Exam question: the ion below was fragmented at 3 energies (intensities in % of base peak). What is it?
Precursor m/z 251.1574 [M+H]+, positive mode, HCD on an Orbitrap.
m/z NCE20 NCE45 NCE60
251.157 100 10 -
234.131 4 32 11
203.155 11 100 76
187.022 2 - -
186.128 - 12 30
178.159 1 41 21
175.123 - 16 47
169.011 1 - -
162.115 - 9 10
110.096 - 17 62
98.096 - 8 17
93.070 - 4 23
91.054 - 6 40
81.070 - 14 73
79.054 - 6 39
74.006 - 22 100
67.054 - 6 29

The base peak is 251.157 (C14H23N2S+) when the collision energy is low and 74.006 (C2H4NS+) when it is high.
Q: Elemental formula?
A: C14H22N2S
Q: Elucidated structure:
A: S(C)C1=NC2(CCCCC2)C2=C(CCCC2)N1
